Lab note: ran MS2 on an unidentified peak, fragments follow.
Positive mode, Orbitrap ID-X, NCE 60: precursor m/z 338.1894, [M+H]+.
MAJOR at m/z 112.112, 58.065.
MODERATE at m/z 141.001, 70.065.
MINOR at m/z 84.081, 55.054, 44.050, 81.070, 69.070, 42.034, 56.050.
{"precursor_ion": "C17H28N3O2S+", "formula": "C17H27N3O2S", "groups": "amide, methoxy, tertiary amine, piperidine, piperazine, thiophene", "smiles": "c1csc(C(=O)N2CCN(CC3CCCCN3C)CC2)c1OC"}
